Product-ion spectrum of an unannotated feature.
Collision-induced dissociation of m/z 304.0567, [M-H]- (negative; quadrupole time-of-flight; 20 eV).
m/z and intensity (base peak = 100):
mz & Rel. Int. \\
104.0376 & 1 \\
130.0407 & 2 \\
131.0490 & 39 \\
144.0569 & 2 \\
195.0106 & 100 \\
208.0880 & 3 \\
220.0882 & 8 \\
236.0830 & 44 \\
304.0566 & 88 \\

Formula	C14H12FN3O2S
Smiles	n1cc2cc(NS(=O)(=O)Cc3ccccc3F)ccc2[nH]1
